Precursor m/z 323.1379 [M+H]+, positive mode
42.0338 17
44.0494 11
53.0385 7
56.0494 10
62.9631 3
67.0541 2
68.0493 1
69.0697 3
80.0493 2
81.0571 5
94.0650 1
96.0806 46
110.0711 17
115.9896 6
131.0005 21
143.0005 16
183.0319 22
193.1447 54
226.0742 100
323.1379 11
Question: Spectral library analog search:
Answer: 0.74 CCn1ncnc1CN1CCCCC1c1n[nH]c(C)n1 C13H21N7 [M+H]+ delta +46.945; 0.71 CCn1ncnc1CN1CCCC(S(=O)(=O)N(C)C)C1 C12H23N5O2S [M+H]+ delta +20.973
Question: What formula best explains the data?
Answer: C14H19ClN6O
Question: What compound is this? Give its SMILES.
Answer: N1(Cc2nnc(C)n2C)CCC(Oc2ncc(Cl)cn2)CC1
Question: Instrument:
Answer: Orbitrap ID-X, MSn scans merged into one pseudo-MS2
Question: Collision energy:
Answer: stepped or merged NCE 20/30/40/60
